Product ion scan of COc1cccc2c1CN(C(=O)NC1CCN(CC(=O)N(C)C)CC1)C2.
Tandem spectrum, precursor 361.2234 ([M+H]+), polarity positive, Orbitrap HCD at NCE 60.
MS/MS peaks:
139.0872  1.00 [C7H11N2O+]
176.0715  0.24
58.0652  0.11 [C3H8N+]
96.0811  0.09 [C6H10N+]
44.0497  0.09 [C2H6N+]
